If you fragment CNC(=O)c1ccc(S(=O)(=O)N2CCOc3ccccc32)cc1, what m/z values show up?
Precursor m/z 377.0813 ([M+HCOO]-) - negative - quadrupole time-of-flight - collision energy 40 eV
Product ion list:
# > 30 %
133.054; 139.994
# 5–30 %
76.033; 274.053; 331.076
# ≤ 5 %
197.016
Collision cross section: 181.4
